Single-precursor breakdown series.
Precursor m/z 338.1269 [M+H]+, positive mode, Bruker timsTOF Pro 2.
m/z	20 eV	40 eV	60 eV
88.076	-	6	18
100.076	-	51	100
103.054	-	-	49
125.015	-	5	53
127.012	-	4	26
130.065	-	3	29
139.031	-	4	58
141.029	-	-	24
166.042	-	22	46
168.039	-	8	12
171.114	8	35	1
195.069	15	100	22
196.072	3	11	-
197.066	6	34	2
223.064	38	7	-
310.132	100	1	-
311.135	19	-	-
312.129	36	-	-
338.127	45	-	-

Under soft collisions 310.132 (C15H21ClN3O2+) leads; under hard collisions 100.076 (C5H10NO+) leads.
Fragments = 310.132 C15H21ClN3O2+; 223.064 C11H12ClN2O+; 195.069 C10H12ClN2+; 171.114 C8H15N2O2+; 166.042 C9H9ClN+; 130.065 C9H8N+; 125.015 C7H6Cl+; 100.076 C5H10NO+
Formula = C16H20ClN3O3
Smiles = O=C1NCCN(CC(=O)N2CCOCC2)C1c1ccccc1Cl
